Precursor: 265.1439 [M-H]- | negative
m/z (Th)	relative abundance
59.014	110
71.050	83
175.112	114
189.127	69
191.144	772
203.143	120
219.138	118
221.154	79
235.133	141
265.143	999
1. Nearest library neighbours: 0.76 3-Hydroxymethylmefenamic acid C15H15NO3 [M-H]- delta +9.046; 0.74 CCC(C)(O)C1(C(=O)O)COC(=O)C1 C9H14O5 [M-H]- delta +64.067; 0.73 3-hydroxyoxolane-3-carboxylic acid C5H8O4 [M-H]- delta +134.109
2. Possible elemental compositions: C10H23ClN4O2 (+0.8 ppm), C9H23N4O3P (+1.5 ppm), C13H24F2OS (-1.6 ppm), C15H22O4 (-2.4 ppm), C8H22N6O2S (-5.0 ppm); 7 CHNOPSFCl formulas within 5 ppm
3. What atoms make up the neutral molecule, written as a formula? C15H22O4
4. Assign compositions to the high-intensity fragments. 235.133 C14H19O3-, 203.143 C14H19O-, 191.144 C13H19O-
5. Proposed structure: CC1C(=O)CC2C3CCC(C(=O)O)C12CC3(C)CO
6. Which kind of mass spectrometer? Orbitrap ID-X
7. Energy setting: NCE 45%
